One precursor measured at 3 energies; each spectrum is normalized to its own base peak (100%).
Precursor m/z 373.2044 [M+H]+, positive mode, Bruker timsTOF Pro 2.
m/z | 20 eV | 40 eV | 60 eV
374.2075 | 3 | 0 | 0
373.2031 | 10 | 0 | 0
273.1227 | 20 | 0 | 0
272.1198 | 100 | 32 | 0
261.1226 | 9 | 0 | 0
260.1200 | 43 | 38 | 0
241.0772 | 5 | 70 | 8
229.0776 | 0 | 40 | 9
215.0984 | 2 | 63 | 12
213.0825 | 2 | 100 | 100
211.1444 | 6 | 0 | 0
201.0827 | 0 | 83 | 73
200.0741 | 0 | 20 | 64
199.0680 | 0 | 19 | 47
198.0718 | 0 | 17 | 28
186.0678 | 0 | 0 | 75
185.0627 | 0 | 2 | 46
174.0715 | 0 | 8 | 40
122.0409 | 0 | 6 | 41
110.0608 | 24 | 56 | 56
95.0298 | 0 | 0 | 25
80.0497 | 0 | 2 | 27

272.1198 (C15H15FN3O+) rules the low-energy spectrum, and 213.0825 (C13H10FN2+) rules the high-energy one.
Q: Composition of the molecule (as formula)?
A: C20H25FN4O2
Q: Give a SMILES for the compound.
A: CN1C(=O)CC(CNC(=O)C(C)(C)C)C1c1cnn(-c2ccc(F)cc2)c1
